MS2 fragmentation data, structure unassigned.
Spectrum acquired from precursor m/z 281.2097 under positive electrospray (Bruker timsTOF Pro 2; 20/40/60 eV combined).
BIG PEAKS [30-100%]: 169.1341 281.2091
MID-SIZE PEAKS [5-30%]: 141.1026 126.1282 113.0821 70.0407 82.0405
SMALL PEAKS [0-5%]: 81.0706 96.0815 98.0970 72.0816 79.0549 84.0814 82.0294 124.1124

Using [M+H]+, the arithmetic 281.2097 - 1.0073 gives 280.2024 Da for M.
Got 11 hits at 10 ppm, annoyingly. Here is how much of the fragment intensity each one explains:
C10H25FN6O2 +0.4 ppm, 13%
C11H29N4O2P -1.4 ppm, 11%
C13H24N6O +4.5 ppm, 100%
C17H28O3 -5.1 ppm, 10%
C10H28N6OS -7.5 ppm, 11%
Fragment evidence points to C13H24N6O; deviation +4.5 ppm, 5 rings plus double bonds.
Consistent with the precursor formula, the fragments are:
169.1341 C9H17N2O+, loss of C4H8N4
141.1026 C7H13N2O+, loss of C6H12N4
126.1282 C8H16N+, loss of C5H9N5O
113.0821 C4H9N4+, loss of C9H16N2O
82.0405 C3H4N3+, loss of C10H21N3O
81.0706 C6H9+, loss of C7H16N6O
70.0407 C2H4N3+, loss of C11H21N3O
Proposed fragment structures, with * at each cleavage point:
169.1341 *C(=O)NCC1CCCCN1CC
141.1026 *C(=O)NCC1CCCCN1*
126.1282 *CC1CCCCN1CC
113.0821 *N(C)Cc1nnc[nH]1
Name: 1-[(1-ethylpiperidin-2-yl)methyl]-3-methyl-3-[(4H-1,2,4-triazol-3-yl)methyl]urea; Formula: C13H24N6O; SMILES: CCN1CCCCC1CNC(=O)N(C)Cc1nnc[nH]1
